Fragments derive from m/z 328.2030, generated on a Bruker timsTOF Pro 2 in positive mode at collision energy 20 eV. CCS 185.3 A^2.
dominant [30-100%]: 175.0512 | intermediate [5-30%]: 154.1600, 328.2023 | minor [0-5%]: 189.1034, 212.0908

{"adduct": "[M+H]+", "formula": "C19H25N3O2", "precursor_ion": "C19H26N3O2+", "fragments": "175.0512 C9H7N2O2+; 154.1600 C10H20N+", "smiles": "Cn1c(=O)[nH]c2ccc(C(=O)N(CC3CCCCC3)C3CC3)cc21"}
